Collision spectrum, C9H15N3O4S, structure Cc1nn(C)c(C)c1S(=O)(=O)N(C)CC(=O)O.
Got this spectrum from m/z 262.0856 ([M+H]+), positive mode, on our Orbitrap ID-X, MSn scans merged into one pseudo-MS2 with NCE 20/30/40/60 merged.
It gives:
[42.0338,0.026] [C2H4N+]
[43.0291,0.042]
[44.0495,0.098] [C2H6N+]
[56.0494,0.550] [C3H6N+]
[65.0385,0.047]
[66.0336,0.023]
[66.0463,0.050]
[68.0493,0.038]
[82.0649,0.024]
[94.0648,0.040] [C6H8N+]
[95.0601,0.031] [C5H7N2+]
[109.0758,0.145] [C6H9N2+]
[110.0836,0.267] [C6H10N2+]
[111.0916,0.105] [C6H11N2+]
[124.0062,0.061] [C2H6NO3S+]
[125.0709,0.111]
[137.0822,0.030]
[173.0381,1.000] [C6H9N2O2S+]
[191.0486,0.071]
[262.0858,0.419] [C9H16N3O4S+]
